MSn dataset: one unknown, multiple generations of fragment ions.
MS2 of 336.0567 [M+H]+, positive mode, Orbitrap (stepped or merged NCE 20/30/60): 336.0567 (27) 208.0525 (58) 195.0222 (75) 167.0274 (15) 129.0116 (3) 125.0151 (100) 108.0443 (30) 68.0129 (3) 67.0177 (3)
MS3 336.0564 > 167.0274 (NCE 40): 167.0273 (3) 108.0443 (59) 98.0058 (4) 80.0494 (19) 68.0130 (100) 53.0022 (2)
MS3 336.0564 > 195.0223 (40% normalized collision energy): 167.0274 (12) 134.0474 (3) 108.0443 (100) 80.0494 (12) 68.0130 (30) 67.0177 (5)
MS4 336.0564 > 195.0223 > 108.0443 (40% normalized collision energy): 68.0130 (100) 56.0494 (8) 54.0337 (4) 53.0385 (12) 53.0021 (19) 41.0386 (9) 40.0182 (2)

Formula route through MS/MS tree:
C15H15ClN3O2S+ -(C8H8ClNO)-> C7H7N2OS+
C15H15ClN3O2S+ -(C7H8ClN)-> C8H7N2O2S+
formula	C15H14ClN3O2S
smiles	O=C(CC1CSc2nccc(=O)n21)NCc1ccccc1Cl
